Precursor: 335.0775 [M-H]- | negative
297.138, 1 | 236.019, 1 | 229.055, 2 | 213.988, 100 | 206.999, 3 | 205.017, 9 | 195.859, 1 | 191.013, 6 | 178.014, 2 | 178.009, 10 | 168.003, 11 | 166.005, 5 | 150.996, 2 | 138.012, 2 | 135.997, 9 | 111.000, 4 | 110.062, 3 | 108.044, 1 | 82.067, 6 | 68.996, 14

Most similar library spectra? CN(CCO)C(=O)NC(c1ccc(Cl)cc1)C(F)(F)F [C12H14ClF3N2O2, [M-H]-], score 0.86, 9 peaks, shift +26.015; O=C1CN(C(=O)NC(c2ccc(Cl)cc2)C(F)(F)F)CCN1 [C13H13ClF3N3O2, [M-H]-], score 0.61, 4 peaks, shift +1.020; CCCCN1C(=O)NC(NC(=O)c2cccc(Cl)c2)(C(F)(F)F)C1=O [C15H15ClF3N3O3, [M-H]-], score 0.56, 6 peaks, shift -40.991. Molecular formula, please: C14H16ClF3N2O2. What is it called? N-[1-(4-chlorophenyl)-2,2,2-trifluoroethyl]-2-(hydroxymethyl)pyrrolidine-1-carboxamide. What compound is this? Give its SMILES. c1cc(Cl)ccc1C(NC(=O)N1CCCC1CO)C(F)(F)F. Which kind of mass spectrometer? Bruker timsTOF Pro 2. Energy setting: 40 eV. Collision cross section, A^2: 182.2.
